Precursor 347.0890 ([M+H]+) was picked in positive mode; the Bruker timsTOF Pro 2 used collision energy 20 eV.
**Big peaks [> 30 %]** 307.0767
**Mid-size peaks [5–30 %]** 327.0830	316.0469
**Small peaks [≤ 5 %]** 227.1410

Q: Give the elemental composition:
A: C14H14ClF3N4O
Q: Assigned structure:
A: CNC(=O)c1ccc(Cl)c(NCc2cc(C(F)(F)F)nn2C)c1
